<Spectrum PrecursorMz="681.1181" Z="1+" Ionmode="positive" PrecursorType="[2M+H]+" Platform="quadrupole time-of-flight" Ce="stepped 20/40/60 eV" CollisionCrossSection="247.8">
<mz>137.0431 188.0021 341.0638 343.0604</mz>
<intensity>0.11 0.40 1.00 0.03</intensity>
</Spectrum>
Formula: C14H16N2O4S2
Fragments: 188.0021 C6H6NO4S+, 137.0431 C8H9S+
Smiles: Cc1oc(S(N)(=O)=O)cc1C(=O)N1CCc2sccc2C1C
Name: 5-methyl-4-{4-methyl-4H,5H,6H,7H-thieno[3,2-c]pyridine-5-carbonyl}furan-2-sulfonamide
